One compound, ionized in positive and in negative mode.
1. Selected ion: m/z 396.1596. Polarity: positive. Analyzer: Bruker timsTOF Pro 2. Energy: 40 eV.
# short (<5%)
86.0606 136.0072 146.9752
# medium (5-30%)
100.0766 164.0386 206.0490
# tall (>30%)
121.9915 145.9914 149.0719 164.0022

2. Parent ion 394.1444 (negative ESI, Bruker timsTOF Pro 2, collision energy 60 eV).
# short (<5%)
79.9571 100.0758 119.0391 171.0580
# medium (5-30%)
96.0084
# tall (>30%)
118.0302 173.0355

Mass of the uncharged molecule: 395.1523 from 396.1596 as [M+H]+; 395.1517 from 394.1444 as [M-H]-.
{"formula": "C18H25N3O5S", "fragments": "from the [M+H]+ precursor, 164.0386 C5H10NO3S+, 149.0719 C8H9N2O+, 145.9914 C4H4NO3S+, 100.0766 C5H10NO+", "smiles": "n1c(-c2cccc(OC)c2)noc1CS(=O)(=O)CC(=O)N(C(C)C)C(C)C", "name": "2-{[3-(3-methoxyphenyl)-1,2,4-oxadiazol-5-yl]methanesulfonyl}-N,N-bis(propan-2-yl)acetamide"}
